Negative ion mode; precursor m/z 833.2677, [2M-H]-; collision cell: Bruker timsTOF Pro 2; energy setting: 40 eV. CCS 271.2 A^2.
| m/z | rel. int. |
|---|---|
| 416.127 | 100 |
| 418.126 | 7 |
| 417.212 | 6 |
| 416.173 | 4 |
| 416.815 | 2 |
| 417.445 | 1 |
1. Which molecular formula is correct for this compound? C20H23N3O5S
